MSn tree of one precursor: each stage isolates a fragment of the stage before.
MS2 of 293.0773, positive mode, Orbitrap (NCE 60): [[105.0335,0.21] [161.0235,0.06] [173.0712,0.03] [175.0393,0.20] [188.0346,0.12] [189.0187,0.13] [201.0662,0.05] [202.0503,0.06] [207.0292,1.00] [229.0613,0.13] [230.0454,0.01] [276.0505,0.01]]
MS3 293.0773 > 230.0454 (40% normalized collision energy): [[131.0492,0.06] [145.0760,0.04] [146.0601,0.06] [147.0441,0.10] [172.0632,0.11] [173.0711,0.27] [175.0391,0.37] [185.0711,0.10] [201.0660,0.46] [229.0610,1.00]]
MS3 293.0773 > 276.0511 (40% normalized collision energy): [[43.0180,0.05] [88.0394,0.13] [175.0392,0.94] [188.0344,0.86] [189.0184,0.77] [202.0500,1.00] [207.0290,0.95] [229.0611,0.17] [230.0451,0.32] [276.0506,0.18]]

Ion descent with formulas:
C13H13N2O6+ -(CH5NO2)-> C12H8NO4+
C13H13N2O6+ -(H3N)-> C13H10NO6+
Which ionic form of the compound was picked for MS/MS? [M+H]+
Empirical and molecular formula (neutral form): C13H12N2O6
Predicted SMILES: c12ccc(O)cc1oc(=O)c(C(=O)NCC(N)C(=O)O)c2
Which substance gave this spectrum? HADA
